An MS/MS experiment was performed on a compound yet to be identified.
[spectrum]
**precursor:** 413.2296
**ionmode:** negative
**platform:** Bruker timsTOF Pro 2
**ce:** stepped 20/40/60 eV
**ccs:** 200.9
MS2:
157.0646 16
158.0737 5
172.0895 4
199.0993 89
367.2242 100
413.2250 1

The [M+HCOO]- assignment implies a neutral mass of 413.2296 - 44.9982 = 368.2314 Da.
Formula: C20H28N6O, -2.9 ppm, RDBE 10 (one of 36 candidates at 10 ppm).
The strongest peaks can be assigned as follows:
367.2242 C20H27N6O-, loss of formic acid from the adduct (CH2O2)
199.0993 C11H11N4-, loss of C10H18N2O3
172.0895 C10H10N3-, loss of C11H19N3O3
158.0737 C9H8N3-, loss of C12H21N3O3
Portions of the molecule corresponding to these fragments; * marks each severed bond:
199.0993 *N1CCn2c(nnc2-c2ccccc2)C1
Conclusion: N-[2-(1-methylpiperidin-4-yl)ethyl]-3-phenyl-5H,6H,7H,8H-[1,2,4]triazolo[4,3-a]pyrazine-7-carboxamide, C20H28N6O, CN1CCC(CCNC(=O)N2CCn3c(nnc3-c3ccccc3)C2)CC1.
